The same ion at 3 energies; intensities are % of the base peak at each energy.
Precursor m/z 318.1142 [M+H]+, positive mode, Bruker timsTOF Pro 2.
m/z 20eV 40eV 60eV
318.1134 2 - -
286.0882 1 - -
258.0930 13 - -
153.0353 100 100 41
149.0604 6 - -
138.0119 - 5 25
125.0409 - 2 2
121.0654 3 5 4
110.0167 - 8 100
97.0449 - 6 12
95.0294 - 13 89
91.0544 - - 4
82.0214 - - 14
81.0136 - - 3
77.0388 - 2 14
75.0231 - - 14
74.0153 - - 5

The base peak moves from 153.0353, C8H6FO2+, at the lowest energy to 110.0167, C6H3FO+, at the highest.
Question: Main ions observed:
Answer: 258.0930 C15H13FNO2+, 153.0353 C8H6FO2+, 138.0119 C7H3FO2+, 110.0167 C6H3FO+, 97.0449 C6H6F+, 95.0294 C6H4F+, 82.0214 C5H3F+, 77.0388 C6H5+
Question: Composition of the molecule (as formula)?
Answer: C17H16FNO4
Question: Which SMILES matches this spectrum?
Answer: O(C)C(=O)C(NC(=O)c1cc(F)ccc1OC)c1ccccc1
